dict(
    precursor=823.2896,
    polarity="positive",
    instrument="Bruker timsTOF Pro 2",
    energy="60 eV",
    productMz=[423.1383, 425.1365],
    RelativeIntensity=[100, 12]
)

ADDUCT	[2M+Na]+
FORMULA	C18H28N2O4S2
